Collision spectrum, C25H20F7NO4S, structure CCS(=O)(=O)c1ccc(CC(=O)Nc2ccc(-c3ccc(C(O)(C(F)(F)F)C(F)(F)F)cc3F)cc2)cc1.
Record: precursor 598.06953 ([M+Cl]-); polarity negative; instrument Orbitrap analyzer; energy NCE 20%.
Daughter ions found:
```
94.98076|3
112.98548|2
183.04831|35
209.02740|5
352.05759|2
378.03537|100
492.08807|9
562.09045|82
```
